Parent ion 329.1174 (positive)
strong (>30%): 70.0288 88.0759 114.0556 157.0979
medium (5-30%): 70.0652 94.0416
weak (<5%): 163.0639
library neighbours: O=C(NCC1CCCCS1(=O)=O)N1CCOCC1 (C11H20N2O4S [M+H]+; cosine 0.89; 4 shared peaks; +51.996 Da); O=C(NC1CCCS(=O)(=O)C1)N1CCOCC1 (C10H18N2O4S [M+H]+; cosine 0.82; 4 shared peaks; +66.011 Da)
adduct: [M+H]+
formula: C14H20N2O5S
groups: sulfone, urea, benzene ring, morpholine
smiles: CS(=O)(=O)c1ccc(OCCNC(=O)N2CCOCC2)cc1
instrument: Bruker timsTOF Pro 2
collision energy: 40 eV
ccs: 184.2
